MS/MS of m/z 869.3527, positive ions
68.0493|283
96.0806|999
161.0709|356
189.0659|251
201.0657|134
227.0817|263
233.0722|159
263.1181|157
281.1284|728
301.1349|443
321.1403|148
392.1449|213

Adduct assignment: [M+H]+. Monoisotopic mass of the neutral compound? 868.3453. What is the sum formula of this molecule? C40H52F4N6O9S. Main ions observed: 68.0493 C4H6N+. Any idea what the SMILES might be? CCC1C2CN(C(=O)C(C(C)(C)C)NC(=O)OC3CC3CCCCC(F)(F)c3nc4ccc(OC)cc4nc3O2)C1C(=O)NC1(C(=O)NS(=O)(=O)C2(C)CC2)CC1C(F)F. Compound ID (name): Voxilaprevir. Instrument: Orbitrap ID-X. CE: stepped or merged NCE 15/20/60.
